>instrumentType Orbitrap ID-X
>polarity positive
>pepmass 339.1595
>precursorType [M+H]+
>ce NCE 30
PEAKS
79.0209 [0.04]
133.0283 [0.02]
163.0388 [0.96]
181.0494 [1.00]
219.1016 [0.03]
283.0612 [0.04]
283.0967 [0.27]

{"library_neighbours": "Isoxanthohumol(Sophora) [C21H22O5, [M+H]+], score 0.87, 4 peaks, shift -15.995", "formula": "C21H22O4", "fragments": "283.0967 C17H15O4+; 219.1016 C13H15O3+; 163.0388 C9H7O3+", "np_class": "Shikimates and Phenylpropanoids > Flavonoids", "groups": "ketone, phenol, methoxy, benzene ring, prenyl", "smiles": "Oc1ccc(C=CC(=O)c2ccc(OC)c(CC=C(C)C)c2O)cc1", "name": "4-Hydroxyderricin", "main_genus": "Angelica"}
